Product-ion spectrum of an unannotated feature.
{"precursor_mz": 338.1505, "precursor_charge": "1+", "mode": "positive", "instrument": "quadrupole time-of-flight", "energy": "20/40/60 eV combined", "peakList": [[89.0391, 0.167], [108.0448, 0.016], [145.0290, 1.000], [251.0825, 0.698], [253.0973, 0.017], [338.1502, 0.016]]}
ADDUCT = [M+H]+
FORMULA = C19H19N3O3
GROUPS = amide; tertiary amine; benzene ring; pyridine; morpholine; furan
SMILES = O=C(Nc1ccc(CN2CCOCC2)cn1)c1cc2ccccc2o1
